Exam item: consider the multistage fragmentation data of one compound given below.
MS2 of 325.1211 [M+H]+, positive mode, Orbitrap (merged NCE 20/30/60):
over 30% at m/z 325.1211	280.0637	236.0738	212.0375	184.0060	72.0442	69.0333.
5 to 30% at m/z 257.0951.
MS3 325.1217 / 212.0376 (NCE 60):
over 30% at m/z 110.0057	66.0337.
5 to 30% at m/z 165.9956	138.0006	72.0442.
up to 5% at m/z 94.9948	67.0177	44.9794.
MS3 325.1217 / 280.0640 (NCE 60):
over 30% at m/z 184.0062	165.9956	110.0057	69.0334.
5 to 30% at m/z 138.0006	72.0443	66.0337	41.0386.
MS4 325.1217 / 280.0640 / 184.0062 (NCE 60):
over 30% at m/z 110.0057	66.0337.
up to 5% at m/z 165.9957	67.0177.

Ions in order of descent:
C15H21N2O4S+, minus C6H11NO gives C9H10NO3S+
C15H21N2O4S+, minus C2H7N gives C13H14NO4S+
FORMULA	C15H20N2O4S
SMILES	CCOC(=O)c1c(NC(=O)C2CC2)sc(C(=O)N(C)C)c1C
